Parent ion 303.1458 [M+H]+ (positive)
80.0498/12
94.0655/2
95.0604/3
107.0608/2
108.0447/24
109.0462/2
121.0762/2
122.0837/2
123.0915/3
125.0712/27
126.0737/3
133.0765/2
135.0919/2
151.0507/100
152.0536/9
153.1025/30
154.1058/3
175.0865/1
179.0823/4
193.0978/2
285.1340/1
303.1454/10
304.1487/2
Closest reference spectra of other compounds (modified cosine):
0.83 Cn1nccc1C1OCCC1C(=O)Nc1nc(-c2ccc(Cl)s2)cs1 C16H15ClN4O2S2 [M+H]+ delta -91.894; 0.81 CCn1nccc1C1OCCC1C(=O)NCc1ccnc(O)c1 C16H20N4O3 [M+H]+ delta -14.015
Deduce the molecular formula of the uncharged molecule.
C15H18N4O3
MS2 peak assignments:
153.1025 C8H13N2O+; 151.0507 C7H7N2O2+; 125.0712 C6H9N2O+; 108.0447 C6H6NO+; 80.0498 C5H6N+
Structure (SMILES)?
Cc1ccc(O)c(NC(=O)C2CCOC2c2ccnn2C)n1
Instrument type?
Bruker timsTOF Pro 2
Which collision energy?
20/40/60 eV combined
CCS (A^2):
170.0
